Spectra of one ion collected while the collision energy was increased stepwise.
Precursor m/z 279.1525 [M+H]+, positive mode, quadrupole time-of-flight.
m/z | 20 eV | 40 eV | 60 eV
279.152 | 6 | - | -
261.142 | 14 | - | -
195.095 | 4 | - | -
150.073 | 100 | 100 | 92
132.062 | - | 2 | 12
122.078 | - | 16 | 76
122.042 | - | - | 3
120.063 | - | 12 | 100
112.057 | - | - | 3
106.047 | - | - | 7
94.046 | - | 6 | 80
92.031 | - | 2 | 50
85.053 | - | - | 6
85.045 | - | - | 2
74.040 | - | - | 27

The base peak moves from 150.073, C6H10F2NO+, at the lowest energy to 120.063, C5H8F2N+, at the highest.
{"fragments": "261.142 C12H19F2N2O2+, 150.073 C6H10F2NO+, 132.062 C6H8F2N+, 122.078 C5H10F2N+, 120.063 C5H8F2N+, 94.046 C3H6F2N+, 92.031 C3H4F2N+, 74.040 C3H5FN+", "formula": "C12H20F2N2O3", "smiles": "C1(C(=O)NC2CC(C)(O)C2)COCCN1CC(F)F"}
